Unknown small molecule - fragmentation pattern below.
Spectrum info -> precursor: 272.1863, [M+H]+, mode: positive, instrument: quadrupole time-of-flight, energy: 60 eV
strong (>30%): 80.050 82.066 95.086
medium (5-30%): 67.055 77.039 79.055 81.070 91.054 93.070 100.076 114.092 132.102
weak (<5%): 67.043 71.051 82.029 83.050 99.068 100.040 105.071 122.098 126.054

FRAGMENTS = 95.086 C7H11+; 82.066 C5H8N+; 80.050 C5H6N+
FORMULA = C14H25NO4
RDBE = 3
SMILES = COC1CC(CO)N(C(=O)CC2(O)CCCCC2)C1
